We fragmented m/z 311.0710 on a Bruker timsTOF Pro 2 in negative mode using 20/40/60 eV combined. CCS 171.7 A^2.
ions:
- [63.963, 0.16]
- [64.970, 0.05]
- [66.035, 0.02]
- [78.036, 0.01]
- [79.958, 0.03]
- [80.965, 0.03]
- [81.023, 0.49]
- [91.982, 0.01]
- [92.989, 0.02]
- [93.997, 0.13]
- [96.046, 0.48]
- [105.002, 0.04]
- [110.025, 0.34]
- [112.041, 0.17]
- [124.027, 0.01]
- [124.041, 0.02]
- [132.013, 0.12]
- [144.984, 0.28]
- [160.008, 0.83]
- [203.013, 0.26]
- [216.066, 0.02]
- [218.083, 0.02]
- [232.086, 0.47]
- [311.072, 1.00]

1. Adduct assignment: [M-H]-
2. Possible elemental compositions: C13H13F5O3 (-0.7 ppm), C13H16N2O5S (+0.9 ppm), C16H12F4O2 (+3.0 ppm), C9H9F5N6O (+7.9 ppm); 69 CHNOPSFCl formulas within 10 ppm
3. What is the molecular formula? C13H16N2O5S
4. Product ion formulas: 203.013 C6H7N2O4S-, 160.008 C5H6NO3S-, 144.984 C4H3NO3S-, 110.025 C5H4NO2-, 81.023 C4H3NO-
5. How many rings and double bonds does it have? 7
6. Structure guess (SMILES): CNS(=O)(=O)c1ccc(C(=O)NC(C)Cc2ccco2)o1
7. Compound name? N-[1-(furan-2-yl)propan-2-yl]-5-(methylsulfamoyl)furan-2-carboxamide
